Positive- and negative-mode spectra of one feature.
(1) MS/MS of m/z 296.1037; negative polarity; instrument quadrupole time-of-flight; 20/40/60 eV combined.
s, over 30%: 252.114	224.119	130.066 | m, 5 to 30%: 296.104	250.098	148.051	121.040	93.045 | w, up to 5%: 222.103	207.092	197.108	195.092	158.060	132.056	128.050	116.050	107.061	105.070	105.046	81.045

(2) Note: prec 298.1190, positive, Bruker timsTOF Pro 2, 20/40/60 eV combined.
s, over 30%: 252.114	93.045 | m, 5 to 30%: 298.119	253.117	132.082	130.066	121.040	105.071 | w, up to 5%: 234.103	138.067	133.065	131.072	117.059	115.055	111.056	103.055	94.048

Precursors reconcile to 297.1110 from 296.1037 as [M-H]-; 297.1117 from 298.1190 as [M+H]+.
formula	C16H15N3O3
fragments	from the [M-H]- precursor, 252.114 C15H14N3O-, 224.119 C14H14N3-, 148.051 C7H6N3O-, 130.066 C9H8N-, 93.045 C5H5N2-
smiles	Cc1cnc(C(=O)N2Cc3ccccc3CC2C(=O)O)cn1
